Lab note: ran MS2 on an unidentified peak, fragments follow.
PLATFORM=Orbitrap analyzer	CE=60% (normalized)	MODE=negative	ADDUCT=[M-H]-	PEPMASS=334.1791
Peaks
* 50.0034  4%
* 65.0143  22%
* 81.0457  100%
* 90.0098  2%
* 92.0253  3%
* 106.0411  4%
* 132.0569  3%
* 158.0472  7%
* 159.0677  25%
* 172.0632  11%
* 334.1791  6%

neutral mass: 335.1858
precursor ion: C18H20N7-
formula: C18H21N7
rdbe: 12
groups: pyridine, pyrrolidine, imidazole, pyrimidine
smiles: n1ccn(-c2cc(NCc3ccnc(N4CCCC4)c3)ncn2)c1C
